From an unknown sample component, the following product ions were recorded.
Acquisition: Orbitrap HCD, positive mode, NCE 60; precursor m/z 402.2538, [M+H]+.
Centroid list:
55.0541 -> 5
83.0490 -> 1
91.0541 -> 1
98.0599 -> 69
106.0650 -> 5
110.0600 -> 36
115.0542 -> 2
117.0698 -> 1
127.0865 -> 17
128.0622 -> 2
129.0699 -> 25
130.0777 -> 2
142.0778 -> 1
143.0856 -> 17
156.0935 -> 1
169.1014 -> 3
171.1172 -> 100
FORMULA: C26H31N3O
SMILES: O=C1NCN(c2ccccc2)C12CCN(C1CCC3CCCc4cccc1c43)CC2
